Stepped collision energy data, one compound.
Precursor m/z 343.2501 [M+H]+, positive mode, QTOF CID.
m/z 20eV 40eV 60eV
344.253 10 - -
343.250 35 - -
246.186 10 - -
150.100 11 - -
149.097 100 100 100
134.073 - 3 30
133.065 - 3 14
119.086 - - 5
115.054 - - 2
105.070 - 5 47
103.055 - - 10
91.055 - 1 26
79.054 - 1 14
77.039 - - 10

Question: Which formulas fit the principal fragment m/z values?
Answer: 149.097 C10H13O+; 134.073 C7H8N3+; 133.065 C9H9O+; 105.070 C8H9+; 91.055 C7H7+; 79.054 C6H7+; 77.039 C6H5+
Question: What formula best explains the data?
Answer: C20H30N4O
Question: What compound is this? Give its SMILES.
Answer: COc1c(C)cc(CN2CCCC(Cn3nc(C)nc3C)C2)cc1C
